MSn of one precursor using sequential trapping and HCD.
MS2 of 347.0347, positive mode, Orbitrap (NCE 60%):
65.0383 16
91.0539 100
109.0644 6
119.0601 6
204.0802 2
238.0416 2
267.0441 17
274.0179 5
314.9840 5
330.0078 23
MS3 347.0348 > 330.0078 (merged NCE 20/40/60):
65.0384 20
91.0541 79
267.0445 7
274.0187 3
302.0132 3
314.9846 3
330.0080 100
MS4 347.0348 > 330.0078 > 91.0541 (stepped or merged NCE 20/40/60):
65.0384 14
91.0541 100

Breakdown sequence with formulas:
C17H13Cl2N2O2+ -(H3N)-> C17H10Cl2NO2+ -(C10H3Cl2NO2)-> C7H7+
Name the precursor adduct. [M+H]+
Candidate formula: C17H12Cl2N2O2
Any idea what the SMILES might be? Cc1ccc(N=c2oc3c(Cl)cc(Cl)cc3cc2C(N)=O)cc1
